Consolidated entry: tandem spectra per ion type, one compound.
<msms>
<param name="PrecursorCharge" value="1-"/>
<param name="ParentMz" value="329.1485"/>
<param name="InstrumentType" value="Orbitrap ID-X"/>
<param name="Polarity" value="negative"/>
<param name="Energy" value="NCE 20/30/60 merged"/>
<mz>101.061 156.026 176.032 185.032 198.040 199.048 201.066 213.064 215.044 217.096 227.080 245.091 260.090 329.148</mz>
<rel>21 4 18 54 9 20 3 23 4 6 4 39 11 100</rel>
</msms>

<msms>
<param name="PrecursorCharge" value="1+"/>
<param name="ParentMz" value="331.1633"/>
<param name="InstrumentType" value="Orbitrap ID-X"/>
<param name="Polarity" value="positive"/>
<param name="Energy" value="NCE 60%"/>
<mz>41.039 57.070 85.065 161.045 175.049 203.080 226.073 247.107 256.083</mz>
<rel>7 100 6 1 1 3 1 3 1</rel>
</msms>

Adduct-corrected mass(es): 330.1558 from 329.1485 as [M-H]-, 330.1560 from 331.1633 as [M+H]+.
Chemical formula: C16H21F3N2O2. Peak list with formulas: from the [M+H]+ precursor, 85.065 C5H9O+, 57.070 C4H9+, 41.039 C3H5+. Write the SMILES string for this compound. CC(C)CC(=O)Nc1cc(C(F)(F)F)ccc1N1CCOCC1. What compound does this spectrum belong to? 3-methyl-N-[2-morpholin-4-yl-5-(trifluoromethyl)phenyl]butanamide.
